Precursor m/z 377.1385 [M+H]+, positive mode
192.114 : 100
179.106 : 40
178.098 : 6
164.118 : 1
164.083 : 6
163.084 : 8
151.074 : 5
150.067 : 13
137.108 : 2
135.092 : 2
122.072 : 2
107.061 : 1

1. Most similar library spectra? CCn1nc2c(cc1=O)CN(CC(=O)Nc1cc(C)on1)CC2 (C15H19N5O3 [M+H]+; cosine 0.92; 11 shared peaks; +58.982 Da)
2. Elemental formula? C18H21ClN4O3
3. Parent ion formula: C18H22ClN4O3+
4. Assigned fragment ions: 192.114 C10H14N3O+, 178.098 C9H12N3O+, 150.067 C7H8N3O+
5. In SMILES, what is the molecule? CCn1nc2c(cc1=O)CN(CC(=O)Nc1cc(Cl)ccc1OC)CC2
6. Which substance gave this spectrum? N-(5-chloro-2-methoxyphenyl)-2-{2-ethyl-3-oxo-2H,3H,5H,6H,7H,8H-pyrido[4,3-c]pyridazin-6-yl}acetamide
7. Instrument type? Bruker timsTOF Pro 2
8. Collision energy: 40 eV
9. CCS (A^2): 202.0
